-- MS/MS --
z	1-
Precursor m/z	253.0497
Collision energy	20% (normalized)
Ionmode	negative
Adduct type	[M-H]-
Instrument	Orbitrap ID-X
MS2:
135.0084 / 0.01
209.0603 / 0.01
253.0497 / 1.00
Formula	C15H10O4
Class	Phenylpropanoids and polyketides > Flavonoids > Flavones
Smiles	O=c1cc(-c2ccccc2O)oc2ccc(O)cc12
Name	6,2'-Dihydroxyflavone
